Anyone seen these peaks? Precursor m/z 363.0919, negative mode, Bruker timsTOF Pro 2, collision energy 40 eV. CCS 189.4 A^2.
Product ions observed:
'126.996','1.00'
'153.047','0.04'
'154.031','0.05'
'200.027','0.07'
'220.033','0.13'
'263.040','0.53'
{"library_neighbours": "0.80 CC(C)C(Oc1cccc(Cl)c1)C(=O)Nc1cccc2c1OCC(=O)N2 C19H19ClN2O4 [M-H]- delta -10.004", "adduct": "[M-H]-", "neutral_mass": "364.0990", "formula": "C18H18ClFN2O3", "name": "5-[2-(4-chlorophenoxy)-3-methylbutanamido]-2-fluorobenzamide", "smiles": "CC(C)C(Oc1ccc(Cl)cc1)C(=O)Nc1ccc(F)c(C(N)=O)c1"}
